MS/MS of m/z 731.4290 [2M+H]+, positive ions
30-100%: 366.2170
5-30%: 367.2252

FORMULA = C22H27N3O2
PRECURSOR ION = C44H55N6O4+
INSTRUMENT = Bruker timsTOF Pro 2
COLLISION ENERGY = 20 eV
CCS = 287.2
